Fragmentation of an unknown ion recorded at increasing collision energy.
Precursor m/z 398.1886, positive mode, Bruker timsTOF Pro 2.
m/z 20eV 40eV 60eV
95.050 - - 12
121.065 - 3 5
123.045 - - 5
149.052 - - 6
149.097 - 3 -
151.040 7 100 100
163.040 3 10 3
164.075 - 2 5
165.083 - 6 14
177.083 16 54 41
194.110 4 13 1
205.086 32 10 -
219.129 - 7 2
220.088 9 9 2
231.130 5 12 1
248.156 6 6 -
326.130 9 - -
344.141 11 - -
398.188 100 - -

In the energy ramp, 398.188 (C22H25FN3O3+) starts as the base peak and 151.040 (C8H7O3+) ends as it.
- Determine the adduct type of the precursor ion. [M+H]+
- Proposed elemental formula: C22H24FN3O3
- Resolved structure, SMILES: c1cc2nc(CCNC(=O)c3ccc(OC)cc3OCC3CC3)n(C)c2cc1F
